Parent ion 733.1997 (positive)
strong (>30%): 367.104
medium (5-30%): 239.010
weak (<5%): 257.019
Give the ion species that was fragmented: [2M+H]+
Write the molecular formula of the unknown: C16H16F2N4O2S
Which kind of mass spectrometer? Bruker timsTOF Pro 2
Which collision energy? 40 eV
Collision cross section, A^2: 252.0
